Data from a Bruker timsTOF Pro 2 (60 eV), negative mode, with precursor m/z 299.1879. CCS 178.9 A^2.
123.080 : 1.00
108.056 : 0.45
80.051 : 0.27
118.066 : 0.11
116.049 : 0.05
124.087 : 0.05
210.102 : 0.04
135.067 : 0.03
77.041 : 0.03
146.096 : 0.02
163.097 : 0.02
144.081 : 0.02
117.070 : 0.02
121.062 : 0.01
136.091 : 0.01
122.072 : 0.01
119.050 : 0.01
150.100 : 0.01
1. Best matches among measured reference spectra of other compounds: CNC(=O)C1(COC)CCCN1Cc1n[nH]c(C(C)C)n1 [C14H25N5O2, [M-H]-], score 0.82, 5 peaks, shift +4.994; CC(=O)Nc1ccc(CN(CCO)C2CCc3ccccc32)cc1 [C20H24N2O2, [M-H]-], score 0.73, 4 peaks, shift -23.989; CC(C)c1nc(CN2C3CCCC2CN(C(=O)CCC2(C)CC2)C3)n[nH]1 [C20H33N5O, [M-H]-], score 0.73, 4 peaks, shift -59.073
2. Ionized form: [M-H]-
3. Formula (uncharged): C17H24N4O
4. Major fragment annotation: 123.080 C8H11O-, 118.066 C8H8N-, 116.049 C8H6N-, 108.056 C5H6N3-, 80.051 C5H6N-
5. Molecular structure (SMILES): CC(C)c1nc(CN2CC(c3ccccc3)OCC2C)n[nH]1
